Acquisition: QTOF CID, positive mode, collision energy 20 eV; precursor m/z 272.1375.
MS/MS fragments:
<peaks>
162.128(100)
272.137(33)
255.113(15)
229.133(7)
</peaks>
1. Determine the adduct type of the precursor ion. [M+Na]+
2. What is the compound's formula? C13H19N3O2
3. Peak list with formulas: 255.113 C13H16N2NaO2+, 229.133 C12H18N2NaO+, 162.128 C11H16N+
4. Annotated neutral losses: H3N (ammonia) to 255.113; CHNO (isocyanic acid) to 229.133
5. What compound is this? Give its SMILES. CCN(CC(=O)NC(N)=O)c1ccc(C)cc1C
